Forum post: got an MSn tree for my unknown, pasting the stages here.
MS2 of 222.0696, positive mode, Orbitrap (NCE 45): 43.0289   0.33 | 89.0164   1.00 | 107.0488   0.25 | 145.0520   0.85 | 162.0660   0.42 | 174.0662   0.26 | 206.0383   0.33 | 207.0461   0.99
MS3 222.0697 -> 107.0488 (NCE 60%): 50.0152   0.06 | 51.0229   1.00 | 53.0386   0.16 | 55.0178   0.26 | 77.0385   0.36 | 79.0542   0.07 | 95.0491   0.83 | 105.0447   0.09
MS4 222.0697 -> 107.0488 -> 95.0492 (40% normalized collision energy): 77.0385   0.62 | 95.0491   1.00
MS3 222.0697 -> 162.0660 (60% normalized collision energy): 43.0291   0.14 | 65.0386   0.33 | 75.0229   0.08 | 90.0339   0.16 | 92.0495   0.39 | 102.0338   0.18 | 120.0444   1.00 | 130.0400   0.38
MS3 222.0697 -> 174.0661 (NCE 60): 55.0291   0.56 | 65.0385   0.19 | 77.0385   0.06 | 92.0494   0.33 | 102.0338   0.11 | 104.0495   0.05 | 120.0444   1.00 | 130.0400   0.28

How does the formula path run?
C10H12N3OS+ -(C3H5N3S)-> C7H7O+ -(C)-> C6H7O+
C10H12N3OS+ -(C2H4S)-> C8H8N3O+
C10H12N3OS+ -(CH4S)-> C9H8N3O+
Adduct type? [M+H]+
So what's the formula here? C10H11N3OS
Putative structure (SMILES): COc1ccccc1-c1nc(SC)n[nH]1
